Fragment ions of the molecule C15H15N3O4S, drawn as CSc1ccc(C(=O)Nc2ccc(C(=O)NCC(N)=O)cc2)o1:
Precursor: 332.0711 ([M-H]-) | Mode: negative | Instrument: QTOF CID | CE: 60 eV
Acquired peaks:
S over 30%: 215.0287 [C11H7N2OS-]; 118.0296 [C7H4NO-]; 111.9858 [C4H2NOS-]; 99.0203 [C3H3N2O2-]; 92.0509 [C6H6N-]; 83.9911
M 5 to 30%: 260.0487; 188.0181 [C10H6NOS-]; 188.0134; 175.0496; 160.0240; 159.0155; 134.0080; 128.0520; 117.0460 [C7H5N2-]; 116.0488; 97.9828; 65.0053; 65.0028 [C4HO-]
W up to 5%: 157.0397 [C9H5N2O-]
CCS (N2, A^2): 187.8
